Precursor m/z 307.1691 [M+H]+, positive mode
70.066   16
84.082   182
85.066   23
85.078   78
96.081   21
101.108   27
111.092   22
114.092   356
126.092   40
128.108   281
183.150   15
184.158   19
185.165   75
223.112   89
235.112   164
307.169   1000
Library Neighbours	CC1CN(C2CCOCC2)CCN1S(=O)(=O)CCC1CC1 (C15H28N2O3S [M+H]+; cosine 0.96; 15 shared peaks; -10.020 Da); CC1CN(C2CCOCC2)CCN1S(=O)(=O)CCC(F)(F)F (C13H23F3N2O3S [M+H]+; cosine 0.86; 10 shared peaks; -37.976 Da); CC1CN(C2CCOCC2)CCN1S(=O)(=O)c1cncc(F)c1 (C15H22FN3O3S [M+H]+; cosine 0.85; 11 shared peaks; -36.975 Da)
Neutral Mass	306.1613
Formula	C13H26N2O4S
Smiles	COCCS(=O)(=O)N1CCN(C2CCOCC2)CC1C
Instrument	Bruker timsTOF Pro 2
Collision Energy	20/40/60 eV combined
Ccs	169.8
